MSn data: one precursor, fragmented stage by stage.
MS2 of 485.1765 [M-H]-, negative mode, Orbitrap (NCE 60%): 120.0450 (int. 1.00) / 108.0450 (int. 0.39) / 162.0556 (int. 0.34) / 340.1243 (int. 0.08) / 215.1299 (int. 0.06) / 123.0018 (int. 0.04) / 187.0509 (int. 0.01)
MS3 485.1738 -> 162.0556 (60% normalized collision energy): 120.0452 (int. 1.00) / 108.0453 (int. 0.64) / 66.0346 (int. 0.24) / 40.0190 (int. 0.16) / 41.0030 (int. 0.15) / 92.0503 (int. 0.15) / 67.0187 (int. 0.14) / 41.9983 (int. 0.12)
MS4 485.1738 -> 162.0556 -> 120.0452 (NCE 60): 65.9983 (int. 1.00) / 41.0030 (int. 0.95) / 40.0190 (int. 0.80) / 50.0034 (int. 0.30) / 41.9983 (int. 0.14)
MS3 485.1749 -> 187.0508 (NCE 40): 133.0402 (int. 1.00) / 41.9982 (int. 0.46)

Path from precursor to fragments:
C26H25N6O2S- -(C17H17N5S)-> C9H8NO2- -(C2H2O)-> C7H6NO-
1. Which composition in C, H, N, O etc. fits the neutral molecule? C26H26N6O2S
2. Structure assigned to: Olmutinib
3. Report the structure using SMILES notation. C=CC(=O)Nc1cccc(Oc2nc(Nc3ccc(N4CCN(C)CC4)cc3)nc3ccsc23)c1
